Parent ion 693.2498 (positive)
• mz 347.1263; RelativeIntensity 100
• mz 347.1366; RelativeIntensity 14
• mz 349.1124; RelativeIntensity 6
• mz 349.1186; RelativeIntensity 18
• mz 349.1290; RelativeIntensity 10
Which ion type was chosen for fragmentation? [2M+H]+
MolecularFormula: C17H19ClN4O2
Instrument: Bruker timsTOF Pro 2
Collision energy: 20 eV
Collision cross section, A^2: 273.6
